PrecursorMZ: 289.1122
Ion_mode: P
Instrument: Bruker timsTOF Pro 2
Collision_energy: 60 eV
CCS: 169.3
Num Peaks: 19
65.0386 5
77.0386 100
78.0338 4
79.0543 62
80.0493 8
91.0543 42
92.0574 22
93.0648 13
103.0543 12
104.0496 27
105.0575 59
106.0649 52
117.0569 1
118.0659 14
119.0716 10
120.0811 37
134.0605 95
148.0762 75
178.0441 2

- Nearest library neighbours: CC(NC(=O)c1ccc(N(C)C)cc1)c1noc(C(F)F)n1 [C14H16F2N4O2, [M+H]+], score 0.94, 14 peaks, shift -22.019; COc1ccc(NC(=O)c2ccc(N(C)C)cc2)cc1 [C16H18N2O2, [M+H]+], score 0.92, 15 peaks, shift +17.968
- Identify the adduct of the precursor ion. [M+H]+
- exact_mass_neutral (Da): 288.1045
- Write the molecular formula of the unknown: C14H16N4OS
- Ion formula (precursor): C14H17N4OS+
- Product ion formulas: 148.0762 C9H10NO+, 134.0605 C8H8NO+, 77.0386 C6H5+
- Key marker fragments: 77.0386 = phenyl
- Molecular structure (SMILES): CN(C)c1ccc(C(=O)Nc2nnc(C3CC3)s2)cc1
- What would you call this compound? N-(5-cyclopropyl-1,3,4-thiadiazol-2-yl)-4-(dimethylamino)benzamide
